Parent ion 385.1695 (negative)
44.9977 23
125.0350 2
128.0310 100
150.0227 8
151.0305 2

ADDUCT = [M+HCOO]-
CANDIDATE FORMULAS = C16H22F2N4O2 (+0.6 ppm), C17H26FN2O2P (-0.9 ppm), C18H26ClFN2O (-1.4 ppm), C11H22F6N4O (+4.5 ppm); 22 CHNOPSFCl formulas within 5 ppm
FORMULA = C16H22F2N4O2
SMILES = CN(C)C(=O)N1CCC(CNC(=O)Nc2c(F)cccc2F)CC1
INSTRUMENT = Orbitrap ID-X
COLLISION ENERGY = NCE 60
